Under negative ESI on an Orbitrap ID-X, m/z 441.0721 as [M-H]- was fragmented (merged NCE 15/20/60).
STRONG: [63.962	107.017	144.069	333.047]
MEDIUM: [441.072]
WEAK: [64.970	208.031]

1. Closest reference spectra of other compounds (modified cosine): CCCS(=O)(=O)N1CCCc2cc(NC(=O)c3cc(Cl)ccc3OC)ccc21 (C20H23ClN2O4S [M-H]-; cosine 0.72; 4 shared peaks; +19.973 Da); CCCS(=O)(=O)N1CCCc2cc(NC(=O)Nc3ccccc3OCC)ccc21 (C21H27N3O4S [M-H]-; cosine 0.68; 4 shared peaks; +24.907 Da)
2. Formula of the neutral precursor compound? C19H23ClN2O4S2
3. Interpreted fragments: 333.047 C16H14ClN2O2S-; 144.069 C9H8N2-; 107.017 C3H7O2S-; 64.970 HO2S-; 63.962 O2S-
4. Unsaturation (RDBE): 9
5. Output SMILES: CCCS(=O)(=O)N1CCCc2cc(NS(=O)(=O)Cc3ccccc3Cl)ccc21
